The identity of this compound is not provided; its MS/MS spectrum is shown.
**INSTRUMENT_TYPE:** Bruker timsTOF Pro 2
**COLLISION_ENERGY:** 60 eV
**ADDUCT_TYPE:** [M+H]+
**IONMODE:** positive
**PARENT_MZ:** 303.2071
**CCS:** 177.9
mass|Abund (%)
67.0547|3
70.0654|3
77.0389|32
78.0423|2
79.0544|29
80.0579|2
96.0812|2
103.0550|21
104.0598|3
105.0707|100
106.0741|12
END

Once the [M+H]+ adduct is accounted for, M = 303.2071 - 1.0073 = 302.1998 Da.
Mass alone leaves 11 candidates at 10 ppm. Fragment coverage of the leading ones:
C11H26N8S -1.0 ppm, 81%
C18H26N2O2 +1.3 ppm, 99%
C15H27FN2O3 -2.5 ppm, 84%
C11H23FN8O +6.4 ppm, 97%
C16H25F3N2 +9.4 ppm, 81%
Of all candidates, C18H26N2O2 explains the product ions best (+1.3 ppm, RDBE 7).
Here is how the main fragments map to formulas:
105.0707 C8H9+, loss of C10H18N2O2
103.0550 C8H7+, loss of C10H20N2O2
79.0544 C6H7+, loss of C12H20N2O2
77.0389 C6H5+, loss of C12H22N2O2; phenyl
70.0654 C4H8N+, loss of C14H19NO2
Structural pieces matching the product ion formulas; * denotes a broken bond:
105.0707 *Cc1cccc(C)c1
103.0550 *Cc1cccc(C)c1
79.0544 *c1cccc(*)c1
77.0389 *c1cccc(*)c1
The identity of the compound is c1cc(C)cc(CNC(=O)CN(C2CC2)C2(CO)CCC2)c1, formula C18H26N2O2.
